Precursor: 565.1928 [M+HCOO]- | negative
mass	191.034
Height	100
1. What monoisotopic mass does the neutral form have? 520.1945
2. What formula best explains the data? C26H32O11
3. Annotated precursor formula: C27H33O13-
4. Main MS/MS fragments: 191.034 C10H7O4-
5. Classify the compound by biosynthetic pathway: Polyketides / Chromanes / Chromones
6. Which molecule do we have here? cypellocarpin C
7. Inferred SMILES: Cc1cc(=O)c2c(O)cc(OC3OC(COC(=O)C4=CCC(C(C)(C)O)CC4)C(O)C(O)C3O)cc2o1
8. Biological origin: Eucalyptus cypellocarpa, Eucalyptus camaldulensis and 1 more
9. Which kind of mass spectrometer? Orbitrap ID-X
10. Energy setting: NCE 20
